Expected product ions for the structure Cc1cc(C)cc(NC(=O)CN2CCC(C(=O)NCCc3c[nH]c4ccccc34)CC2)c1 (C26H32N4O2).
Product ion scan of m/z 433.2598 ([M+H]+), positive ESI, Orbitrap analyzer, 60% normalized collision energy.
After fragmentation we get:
96.0803:100[C6H10N+] 98.0595:13[C5H8NO+] 98.0960:11[C6H12N+] 112.0752:15[C6H10NO+] 124.0752:73[C7H10NO+] 126.0908:81[C7H12NO+] 134.0958:8[C9H12N+] 144.0803:91[C10H10N+] 160.0990:7[C10H12N2+] 161.1069:7[C10H13N2+] 187.0863:6[C11H11N2O+] 284.1758:20[C17H22N3O+]
